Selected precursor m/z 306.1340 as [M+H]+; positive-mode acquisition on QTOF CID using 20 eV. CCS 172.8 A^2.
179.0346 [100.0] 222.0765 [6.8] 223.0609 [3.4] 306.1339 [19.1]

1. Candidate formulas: C9H19N7O3S (-0.9 ppm), C16H19NO5 (+1.3 ppm), C13H20FNO6 (-2.4 ppm), C11H20ClF4N3 (-4.8 ppm), C9H22ClF2N5S (+4.8 ppm); 30 CHNOPSFCl formulas within 10 ppm
2. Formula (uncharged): C16H19NO5
3. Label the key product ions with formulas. 223.0609 C11H11O5+, 222.0765 C11H12NO4+, 179.0346 C9H7O4+
4. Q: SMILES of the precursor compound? C(=O)(O)COc1ccc(C(=O)N2CCOCC3(CC3)C2)cc1
